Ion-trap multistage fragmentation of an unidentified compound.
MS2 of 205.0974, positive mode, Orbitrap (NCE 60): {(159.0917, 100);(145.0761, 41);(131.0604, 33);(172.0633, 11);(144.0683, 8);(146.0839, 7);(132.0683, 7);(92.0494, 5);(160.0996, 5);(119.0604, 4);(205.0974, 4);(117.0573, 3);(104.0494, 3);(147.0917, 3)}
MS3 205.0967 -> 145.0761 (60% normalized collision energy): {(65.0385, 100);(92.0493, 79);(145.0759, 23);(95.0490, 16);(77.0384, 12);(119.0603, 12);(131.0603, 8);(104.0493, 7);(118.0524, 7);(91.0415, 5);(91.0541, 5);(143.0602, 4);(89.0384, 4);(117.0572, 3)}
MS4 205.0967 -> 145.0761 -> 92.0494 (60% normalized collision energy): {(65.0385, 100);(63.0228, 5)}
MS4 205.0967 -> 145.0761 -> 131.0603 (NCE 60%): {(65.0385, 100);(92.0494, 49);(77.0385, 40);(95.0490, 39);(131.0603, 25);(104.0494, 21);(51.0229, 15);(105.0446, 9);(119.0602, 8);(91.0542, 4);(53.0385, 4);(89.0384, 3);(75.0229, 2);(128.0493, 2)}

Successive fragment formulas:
C11H13N2O2+ -(C2H4O2)-> C9H9N2+ -(C3H3N)-> C6H6N+
C11H13N2O2+ -(C2H4O2)-> C9H9N2+ -(CH2)-> C8H7N2+
adduct	[M+H]+
formula	C11H12N2O2
smiles	CCc1nc2ccccc2n1CC(=O)O
